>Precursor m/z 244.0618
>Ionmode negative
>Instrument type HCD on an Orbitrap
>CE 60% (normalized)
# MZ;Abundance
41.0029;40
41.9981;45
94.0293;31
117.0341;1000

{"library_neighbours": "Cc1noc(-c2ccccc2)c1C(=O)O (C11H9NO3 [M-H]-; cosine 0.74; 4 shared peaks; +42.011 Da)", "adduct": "[M-H]-", "formula": "C13H11NO4", "precursor_ion": "C13H10NO4-", "rdbe": "9", "groups": "carboxylic acid, amide, benzene ring, furan", "smiles": "O=C(NC1(C(=O)O)CC1)c1cc2ccccc2o1"}
